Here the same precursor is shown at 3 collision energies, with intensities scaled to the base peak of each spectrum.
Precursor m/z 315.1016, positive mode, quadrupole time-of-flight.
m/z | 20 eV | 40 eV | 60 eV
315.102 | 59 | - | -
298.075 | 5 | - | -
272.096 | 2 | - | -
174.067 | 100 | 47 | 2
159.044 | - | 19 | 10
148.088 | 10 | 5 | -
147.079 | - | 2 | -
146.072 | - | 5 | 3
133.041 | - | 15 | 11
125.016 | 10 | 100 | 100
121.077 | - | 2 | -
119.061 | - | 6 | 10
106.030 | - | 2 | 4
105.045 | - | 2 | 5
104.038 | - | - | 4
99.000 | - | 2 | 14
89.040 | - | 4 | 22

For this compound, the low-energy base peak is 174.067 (C9H8N3O+) and the high-energy base peak is 125.016 (C7H6Cl+).
Which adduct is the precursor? [M+H]+
Main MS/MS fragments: 174.067 C9H8N3O+, 125.016 C7H6Cl+, 89.040 C7H5+
Predicted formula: C16H15ClN4O
Connectivity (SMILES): n1cc(-c2c[nH]cc2C(=O)NCc2ccc(Cl)cc2)cn1C
